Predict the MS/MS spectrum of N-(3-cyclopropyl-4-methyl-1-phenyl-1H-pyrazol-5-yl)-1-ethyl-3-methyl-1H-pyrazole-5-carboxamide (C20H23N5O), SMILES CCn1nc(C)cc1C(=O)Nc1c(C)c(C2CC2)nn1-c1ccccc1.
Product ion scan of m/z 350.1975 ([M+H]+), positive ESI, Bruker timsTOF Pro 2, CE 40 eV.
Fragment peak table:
83.060 6
109.040 70
111.092 10
130.065 3
137.072 100
145.077 3
173.071 2
197.108 3
199.076 3
212.083 6
214.135 9
215.118 5
240.114 90
322.166 3
350.198 7
